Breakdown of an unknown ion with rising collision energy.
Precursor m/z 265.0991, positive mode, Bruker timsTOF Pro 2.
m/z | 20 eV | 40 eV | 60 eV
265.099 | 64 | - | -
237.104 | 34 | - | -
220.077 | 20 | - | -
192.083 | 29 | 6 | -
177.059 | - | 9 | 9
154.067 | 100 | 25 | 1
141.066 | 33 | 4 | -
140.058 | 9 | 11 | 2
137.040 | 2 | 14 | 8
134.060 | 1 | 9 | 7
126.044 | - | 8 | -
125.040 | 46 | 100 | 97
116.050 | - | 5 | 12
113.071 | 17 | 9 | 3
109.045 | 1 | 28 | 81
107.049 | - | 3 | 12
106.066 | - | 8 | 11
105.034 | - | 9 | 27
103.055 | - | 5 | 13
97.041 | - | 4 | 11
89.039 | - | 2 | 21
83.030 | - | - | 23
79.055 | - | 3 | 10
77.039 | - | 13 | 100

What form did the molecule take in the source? [M+H]+. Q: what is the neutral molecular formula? C13H13FN2O3. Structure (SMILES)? O=C1NC2(CC2)C(=O)NC1Cc1ccc(O)c(F)c1.
